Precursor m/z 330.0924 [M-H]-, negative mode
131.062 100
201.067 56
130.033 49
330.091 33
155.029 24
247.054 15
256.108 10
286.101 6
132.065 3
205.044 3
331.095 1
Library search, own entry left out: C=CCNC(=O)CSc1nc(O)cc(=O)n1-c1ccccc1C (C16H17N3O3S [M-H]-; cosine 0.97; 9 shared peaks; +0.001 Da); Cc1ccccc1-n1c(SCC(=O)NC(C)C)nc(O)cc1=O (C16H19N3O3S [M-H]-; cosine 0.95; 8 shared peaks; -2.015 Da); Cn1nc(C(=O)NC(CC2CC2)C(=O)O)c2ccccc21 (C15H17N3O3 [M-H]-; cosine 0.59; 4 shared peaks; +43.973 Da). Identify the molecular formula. C16H17N3O3S. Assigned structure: Cc1ccccc1-n1c(SCC(=O)NC2CC2)nc(O)cc1=O. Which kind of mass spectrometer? Bruker timsTOF Pro 2. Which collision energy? 20 eV. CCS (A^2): 178.0.
